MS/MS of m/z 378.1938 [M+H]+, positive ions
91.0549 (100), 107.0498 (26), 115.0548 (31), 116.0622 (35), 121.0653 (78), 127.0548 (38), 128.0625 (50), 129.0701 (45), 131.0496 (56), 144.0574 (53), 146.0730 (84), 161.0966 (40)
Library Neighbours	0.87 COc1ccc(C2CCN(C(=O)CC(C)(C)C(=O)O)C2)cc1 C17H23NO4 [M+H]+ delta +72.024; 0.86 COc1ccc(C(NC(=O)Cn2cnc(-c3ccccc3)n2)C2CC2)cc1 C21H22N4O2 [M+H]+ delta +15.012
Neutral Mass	377.1852
Formula	C21H23N5O2
Smiles	COc1cccc(C2CC(N(C)C(=O)Cn3nnc(-c4ccccc4)n3)C2)c1
Instrument	Bruker timsTOF Pro 2
Collision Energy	60 eV
Ccs	198.1
